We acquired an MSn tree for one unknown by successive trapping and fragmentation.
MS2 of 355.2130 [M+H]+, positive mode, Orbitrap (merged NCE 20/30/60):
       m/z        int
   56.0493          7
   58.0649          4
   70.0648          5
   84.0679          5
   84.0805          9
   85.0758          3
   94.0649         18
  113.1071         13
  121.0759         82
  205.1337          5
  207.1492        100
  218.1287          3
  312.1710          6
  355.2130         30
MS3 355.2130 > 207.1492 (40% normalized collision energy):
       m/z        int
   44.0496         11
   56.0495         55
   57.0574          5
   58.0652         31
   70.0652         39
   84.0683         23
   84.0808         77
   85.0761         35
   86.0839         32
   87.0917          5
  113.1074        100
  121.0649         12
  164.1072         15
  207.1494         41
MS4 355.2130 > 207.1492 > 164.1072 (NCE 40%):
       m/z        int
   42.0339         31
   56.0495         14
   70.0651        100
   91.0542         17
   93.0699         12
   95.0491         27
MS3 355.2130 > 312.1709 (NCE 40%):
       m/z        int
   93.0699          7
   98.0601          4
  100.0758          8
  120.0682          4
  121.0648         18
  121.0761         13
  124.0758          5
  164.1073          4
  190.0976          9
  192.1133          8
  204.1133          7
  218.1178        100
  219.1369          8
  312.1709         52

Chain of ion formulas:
C20H27N4O2+ -(C8H8N2O)-> C12H19N2O+ -(C2H5N)-> C10H14NO+
C20H27N4O2+ -(C2H5N)-> C18H22N3O2+
{"formula": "C20H26N4O2", "smiles": "C1CC(C(=O)N2CCN(CCOc3ccccc3)CC2)Cc2cn[nH]c21"}
